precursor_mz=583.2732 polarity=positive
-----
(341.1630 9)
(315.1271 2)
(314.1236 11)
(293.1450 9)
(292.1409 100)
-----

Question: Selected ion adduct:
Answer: [2M+H]+
Question: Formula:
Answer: C13H17N5O3
Question: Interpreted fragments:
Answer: 292.1409 C13H18N5O3+
Question: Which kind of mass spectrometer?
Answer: Bruker timsTOF Pro 2
Question: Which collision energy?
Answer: 20 eV
Question: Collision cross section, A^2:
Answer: 234.3
